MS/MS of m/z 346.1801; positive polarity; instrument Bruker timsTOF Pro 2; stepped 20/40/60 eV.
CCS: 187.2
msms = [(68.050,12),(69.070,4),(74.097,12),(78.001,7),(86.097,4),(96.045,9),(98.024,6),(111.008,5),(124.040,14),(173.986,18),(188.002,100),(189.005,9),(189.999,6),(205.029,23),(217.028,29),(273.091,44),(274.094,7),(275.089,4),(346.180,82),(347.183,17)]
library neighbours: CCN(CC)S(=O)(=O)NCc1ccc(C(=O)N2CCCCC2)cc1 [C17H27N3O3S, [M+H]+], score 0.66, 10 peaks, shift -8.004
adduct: [M+H]+
neutral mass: 345.1722
formula: C15H27N3O4S
fragments: 273.091 C11H17N2O4S+, 188.002 C6H6NO4S+, 173.986 C5H4NO4S+
groups: amide, tertiary amine, sulfonamide, furan
smiles: CCN(CC)C(CNC(=O)c1ccc(S(=O)(=O)NC)o1)C(C)C
